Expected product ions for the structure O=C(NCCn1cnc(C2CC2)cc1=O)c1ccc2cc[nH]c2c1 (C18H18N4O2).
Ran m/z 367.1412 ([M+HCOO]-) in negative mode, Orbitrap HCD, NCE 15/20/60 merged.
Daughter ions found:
44.998 4
116.050 2 C8H6N-
135.056 57 C7H7N2O-
141.045 6 C9H5N2-
155.061 28 C10H7N2-
185.071 33 C11H9N2O-
321.136 100 C18H17N4O2-
